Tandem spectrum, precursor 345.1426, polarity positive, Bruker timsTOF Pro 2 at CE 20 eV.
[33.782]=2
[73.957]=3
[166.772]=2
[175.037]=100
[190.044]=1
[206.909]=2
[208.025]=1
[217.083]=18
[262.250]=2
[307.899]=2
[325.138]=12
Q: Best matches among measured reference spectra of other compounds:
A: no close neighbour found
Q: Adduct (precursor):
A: [M+H]+
Q: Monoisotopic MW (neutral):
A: 344.1348
Q: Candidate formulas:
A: C16H19F3N2O3 (+1.6 ppm), C21H25ClS (-3.6 ppm), C12H26FN2O4PS (+5.3 ppm); 69 CHNOPSFCl formulas within 10 ppm
Q: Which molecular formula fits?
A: C16H19F3N2O3
Q: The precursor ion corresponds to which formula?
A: C16H20F3N2O3+
Q: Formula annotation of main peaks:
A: 325.138 C16H19F2N2O3+, 217.083 C11H12F3O+, 175.037 C8H6F3O+
Q: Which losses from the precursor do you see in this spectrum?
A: FH (hydrogen fluoride) to 325.138
Q: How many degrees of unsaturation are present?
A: 7
Q: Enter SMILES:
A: C(F)(F)(F)c1cc(OC(C)C)ccc1CNC(=O)C1CCC(=O)N1
